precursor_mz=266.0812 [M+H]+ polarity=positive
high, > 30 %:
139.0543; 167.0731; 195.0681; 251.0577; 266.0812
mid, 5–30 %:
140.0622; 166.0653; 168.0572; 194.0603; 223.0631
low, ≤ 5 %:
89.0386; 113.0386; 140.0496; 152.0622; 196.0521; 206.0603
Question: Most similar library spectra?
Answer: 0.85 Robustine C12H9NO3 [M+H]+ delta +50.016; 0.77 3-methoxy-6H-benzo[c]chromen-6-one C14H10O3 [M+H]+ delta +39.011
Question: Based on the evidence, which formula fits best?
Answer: C16H11NO3
Question: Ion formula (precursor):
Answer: C16H12NO3+
Question: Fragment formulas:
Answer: 251.0577 C15H9NO3+, 223.0631 C14H9NO2+, 195.0681 C13H9NO+
Question: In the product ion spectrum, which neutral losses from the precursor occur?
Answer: CH3 (a methyl radical) to 251.0577
Question: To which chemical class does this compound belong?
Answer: Alkaloids and derivatives / Aristolactams
Question: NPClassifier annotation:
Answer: Alkaloids; Tyrosine alkaloids
Question: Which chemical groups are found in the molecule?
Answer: lactam, phenol, methoxy, benzene ring
Question: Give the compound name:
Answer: Piperolactam A
Question: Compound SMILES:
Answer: COc1cc2c3c(cc4ccccc4c3c1O)NC2=O
Question: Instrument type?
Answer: Orbitrap ID-X, MSn scans merged into one pseudo-MS2
Question: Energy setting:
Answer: stepped or merged NCE 20/40/45/60
